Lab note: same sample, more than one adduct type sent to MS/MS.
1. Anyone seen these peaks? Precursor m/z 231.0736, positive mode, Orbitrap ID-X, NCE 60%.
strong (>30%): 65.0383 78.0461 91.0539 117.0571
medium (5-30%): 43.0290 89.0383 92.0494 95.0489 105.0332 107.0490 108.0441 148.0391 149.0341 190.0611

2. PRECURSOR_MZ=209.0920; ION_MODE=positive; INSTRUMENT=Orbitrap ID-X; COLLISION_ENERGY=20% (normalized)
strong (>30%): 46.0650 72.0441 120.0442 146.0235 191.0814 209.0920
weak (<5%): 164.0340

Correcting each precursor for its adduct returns 208.0844 from 231.0736 as [M+Na]+; 208.0847 from 209.0920 as [M+H]+.
1. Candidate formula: C10H12N2O3
2. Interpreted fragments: from the [M+H]+ precursor, 191.0814 C10H11N2O2+; 146.0235 C8H4NO2+; 120.0442 C7H6NO+; 72.0441 C3H6NO+; 46.0650 C2H8N+
3. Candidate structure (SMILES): CN(C)C(=O)Nc1cccc(C(=O)O)c1
